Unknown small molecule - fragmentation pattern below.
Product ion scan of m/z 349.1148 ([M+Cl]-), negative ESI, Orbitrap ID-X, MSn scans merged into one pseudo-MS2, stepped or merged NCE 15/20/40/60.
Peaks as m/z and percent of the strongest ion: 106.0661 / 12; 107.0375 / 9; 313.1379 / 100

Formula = C18H22N2OS
Smiles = CCCCOc1ccc(NC(=S)Nc2ccc(C)cc2)cc1
Name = 1-(4-butoxyphenyl)-3-(4-methylphenyl)thiourea
